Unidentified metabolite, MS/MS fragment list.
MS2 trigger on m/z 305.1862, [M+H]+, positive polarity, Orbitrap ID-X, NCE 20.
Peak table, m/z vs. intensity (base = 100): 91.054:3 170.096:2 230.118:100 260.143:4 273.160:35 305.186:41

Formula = C17H24N2O3
Smiles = COCCNC(=O)c1cccc(NC(=O)C2CCCCC2)c1
